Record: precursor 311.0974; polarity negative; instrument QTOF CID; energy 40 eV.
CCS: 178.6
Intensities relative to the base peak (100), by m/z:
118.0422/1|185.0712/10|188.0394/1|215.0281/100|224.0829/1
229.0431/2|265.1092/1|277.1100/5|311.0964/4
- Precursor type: [M-H]-
- Exact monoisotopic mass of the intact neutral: 312.1045
- Write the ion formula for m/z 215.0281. C11H7N2OS-
- m/z 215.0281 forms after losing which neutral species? C5H8N2
- Proposed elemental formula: C16H16N4OS
- Does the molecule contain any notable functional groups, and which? thioether, benzene ring, imidazole, pyrimidine
- Putative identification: 5-methyl-2-{[(1-methyl-1H-imidazol-2-yl)methyl]sulfanyl}-6-phenyl-1,4-dihydropyrimidin-4-one
- Structure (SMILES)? Cc1c(-c2ccccc2)[nH]c(SCc2nccn2C)nc1=O
